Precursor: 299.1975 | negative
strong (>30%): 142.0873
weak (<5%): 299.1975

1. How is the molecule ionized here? [M-H]-
2. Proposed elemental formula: C15H28N2O4
3. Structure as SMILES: CCC(CC)(CNC(=O)N1CCC(C)C(C(=O)O)C1)OC
4. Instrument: Bruker timsTOF Pro 2
5. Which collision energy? 20 eV
6. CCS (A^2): 172.6
